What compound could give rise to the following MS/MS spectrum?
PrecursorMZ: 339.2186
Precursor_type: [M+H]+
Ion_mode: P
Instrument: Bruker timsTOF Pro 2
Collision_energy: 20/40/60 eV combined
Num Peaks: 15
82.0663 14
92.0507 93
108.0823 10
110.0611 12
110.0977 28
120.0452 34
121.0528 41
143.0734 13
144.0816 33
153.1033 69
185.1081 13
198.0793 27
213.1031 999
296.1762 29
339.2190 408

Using [M+H]+, the arithmetic 339.2186 - 1.0073 gives 338.2113 Da for M.
25 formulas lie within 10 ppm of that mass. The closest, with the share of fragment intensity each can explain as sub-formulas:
C12H28ClFN8 +1.1 ppm, 78%
C20H26N4O +2.0 ppm, 90%
C10H24F2N10O +3.1 ppm, 90%
Rather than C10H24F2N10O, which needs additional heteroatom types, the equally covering C20H26N4O is selected (+2.0 ppm, RDBE 10).
Assign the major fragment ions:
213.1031 C13H13N2O+, loss of C7H14N2
153.1033 C8H13N2O+, loss of C12H14N2
120.0452 C7H6NO+, loss of C13H21N3
92.0507 C6H6N+, loss of C14H21N3O
Verdict: 6-{2,5-dimethyl-1-[(pyridin-4-yl)methyl]-1H-pyrrole-3-carbonyl}-2-methyl-2,6-diazaspiro[3.4]octane, formula C20H26N4O, SMILES Cc1cc(C(=O)N2CCC3(CN(C)C3)C2)c(C)n1Cc1ccncc1.
